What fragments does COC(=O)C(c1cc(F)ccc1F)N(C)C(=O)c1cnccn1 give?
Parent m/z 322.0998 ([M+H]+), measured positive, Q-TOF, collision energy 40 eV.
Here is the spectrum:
157.0466, 100 = C8H7F2O+; 127.0362, 24 = C7H5F2+; 79.0298, 14;
109.0458, 9; 107.0246, 6; 141.0155, 5 = C7H3F2O+;
129.0519, 4 = C7H7F2+; 123.0250, 2
Collision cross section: 161.1
